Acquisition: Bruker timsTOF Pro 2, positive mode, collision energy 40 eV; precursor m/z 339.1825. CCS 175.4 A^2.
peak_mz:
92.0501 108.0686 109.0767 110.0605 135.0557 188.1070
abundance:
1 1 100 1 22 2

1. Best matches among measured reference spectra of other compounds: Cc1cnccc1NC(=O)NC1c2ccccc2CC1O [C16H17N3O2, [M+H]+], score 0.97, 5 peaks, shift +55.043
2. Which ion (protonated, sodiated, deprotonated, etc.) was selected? [M+H]+
3. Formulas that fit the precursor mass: C12H22N10S (+0.8 ppm), C19H22N4O2 (+2.8 ppm), C11H23F5N4O2 (+3.3 ppm), C12H27FN6S2 (+8.7 ppm); 37 CHNOPSFCl formulas within 10 ppm
4. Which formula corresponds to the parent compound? C19H22N4O2
5. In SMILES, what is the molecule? Cc1cnccc1NC(=O)NCc1ccc(CN2CCCC2=O)cc1
